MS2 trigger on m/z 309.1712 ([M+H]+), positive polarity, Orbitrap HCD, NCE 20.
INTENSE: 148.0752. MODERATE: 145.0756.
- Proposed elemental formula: C18H20N4O
- Interpreted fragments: 148.0752 C9H10NO+, 145.0756 C9H9N2+
- Give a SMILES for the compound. CN(C)c1ccc(C(=O)NCc2nn(C)c3ccccc23)cc1
- Library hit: 4-(DIMETHYLAMINO)-N-[(1-METHYL-1H-INDAZOL-3-YL)METHYL]BENZAMIDE
